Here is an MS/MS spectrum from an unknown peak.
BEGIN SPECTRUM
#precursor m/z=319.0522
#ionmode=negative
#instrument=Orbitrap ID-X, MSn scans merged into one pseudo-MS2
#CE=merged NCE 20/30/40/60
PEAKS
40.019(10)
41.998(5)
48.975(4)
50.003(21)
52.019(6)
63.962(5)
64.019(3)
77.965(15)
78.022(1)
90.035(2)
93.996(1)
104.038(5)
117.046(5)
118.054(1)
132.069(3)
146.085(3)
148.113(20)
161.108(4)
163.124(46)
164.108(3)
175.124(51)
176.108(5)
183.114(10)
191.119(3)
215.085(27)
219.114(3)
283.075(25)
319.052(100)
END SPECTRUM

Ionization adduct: [M-H]-
What's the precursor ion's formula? C12H16ClN2O4S-
What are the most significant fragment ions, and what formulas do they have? 283.075 C12H15N2O4S-; 215.085 C9H15N2O2S-; 176.108 C11H14NO-; 77.965 NO2S-; 63.962 O2S-; 52.019 C3H2N-; 50.003 C3N-; 40.019 C2H2N-
Any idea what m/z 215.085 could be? C9H15N2O2S-
Diagnostic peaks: 41.998 = cyanate
Molecular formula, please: C12H17ClN2O4S
Which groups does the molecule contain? amide, sulfonamide, piperidine, furan, aryl chloride
What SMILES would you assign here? CCC1CCCN(C(=O)c2cc(S(N)(=O)=O)oc2Cl)C1
